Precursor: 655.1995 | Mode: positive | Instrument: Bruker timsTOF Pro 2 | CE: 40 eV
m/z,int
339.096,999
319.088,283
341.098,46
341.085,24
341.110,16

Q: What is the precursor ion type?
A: [2M+Na]+
Q: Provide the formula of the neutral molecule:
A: C14H18F2N2O2S
Q: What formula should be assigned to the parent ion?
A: C28H36F4N4NaO4S2+
Q: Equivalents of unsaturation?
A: 6
